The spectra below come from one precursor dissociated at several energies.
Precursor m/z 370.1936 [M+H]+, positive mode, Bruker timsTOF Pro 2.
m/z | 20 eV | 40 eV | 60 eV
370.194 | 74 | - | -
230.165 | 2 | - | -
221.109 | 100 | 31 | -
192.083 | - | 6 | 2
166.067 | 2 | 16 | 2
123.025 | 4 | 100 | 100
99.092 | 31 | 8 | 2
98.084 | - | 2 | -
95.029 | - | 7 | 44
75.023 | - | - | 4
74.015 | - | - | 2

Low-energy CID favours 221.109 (C12H14FN2O+), whereas high-energy CID favours 123.025 (C7H4FO+).
List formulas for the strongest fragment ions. 221.109 C12H14FN2O+; 166.067 C9H9FNO+; 123.025 C7H4FO+; 99.092 C5H11N2+; 95.029 C6H4F+
Predicted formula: C21H24FN3O2
Identify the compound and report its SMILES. Cc1ccc(NC(=O)CN2CCN(C(=O)c3ccc(F)cc3)CC2)cc1C
